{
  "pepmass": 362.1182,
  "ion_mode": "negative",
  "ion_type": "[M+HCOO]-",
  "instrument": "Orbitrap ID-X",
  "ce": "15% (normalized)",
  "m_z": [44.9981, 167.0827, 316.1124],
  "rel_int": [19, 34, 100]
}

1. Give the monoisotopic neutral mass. 317.1198
2. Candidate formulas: C16H19N3O2S (+0.6 ppm), C11H22F2NO5P (-1.2 ppm), C11H20ClN7S (+3.3 ppm); 23 CHNOPSFCl formulas within 5 ppm
3. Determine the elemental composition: C16H19N3O2S
4. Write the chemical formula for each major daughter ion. 316.1124 C16H18N3O2S-, 167.0827 C8H11N2O2-
5. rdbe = 9
6. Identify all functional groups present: amide, benzene ring
7. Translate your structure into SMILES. NC(=O)C1CCCCC1NC(=O)Cc1nsc2ccccc12
